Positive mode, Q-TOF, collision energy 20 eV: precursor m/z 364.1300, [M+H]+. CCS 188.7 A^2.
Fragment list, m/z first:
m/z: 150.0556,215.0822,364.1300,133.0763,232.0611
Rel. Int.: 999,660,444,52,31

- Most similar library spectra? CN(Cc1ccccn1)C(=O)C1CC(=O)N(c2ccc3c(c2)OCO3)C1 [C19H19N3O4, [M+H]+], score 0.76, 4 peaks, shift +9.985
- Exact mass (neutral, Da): 363.1219
- Give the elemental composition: C20H17N3O4
- Fragmentation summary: 232.0611 C12H10NO4+; 215.0822 C12H11N2O2+; 150.0556 C8H8NO2+; 133.0763 C8H9N2+
- Present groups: amide; lactam; benzene ring; indole
- What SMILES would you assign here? O=C(Nc1cccc2[nH]ccc12)C1CC(=O)N(c2ccc3c(c2)OCO3)C1
- Identified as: 1-(1,3-dioxaindan-5-yl)-N-(1H-indol-4-yl)-5-oxopyrrolidine-3-carboxamide
